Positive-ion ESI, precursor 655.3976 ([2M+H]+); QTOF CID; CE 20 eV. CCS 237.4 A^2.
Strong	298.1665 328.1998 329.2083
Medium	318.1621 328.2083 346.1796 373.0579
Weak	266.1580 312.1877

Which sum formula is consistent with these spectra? C19H25N3O2.
